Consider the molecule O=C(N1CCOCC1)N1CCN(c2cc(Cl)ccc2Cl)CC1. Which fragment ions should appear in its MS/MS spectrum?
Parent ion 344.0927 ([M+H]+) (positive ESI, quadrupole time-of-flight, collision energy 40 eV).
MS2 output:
s [> 30 %]: 70.029 [C3H4NO+] / 114.055 [C5H8NO2+]
m [5–30 %]: 188.004 [C8H8Cl2N+] / 215.015 [C9H9Cl2N2+] / 257.025 [C11H11Cl2N2O+]
w [≤ 5 %]: 228.022 / 229.028 [C10H11Cl2N2+]
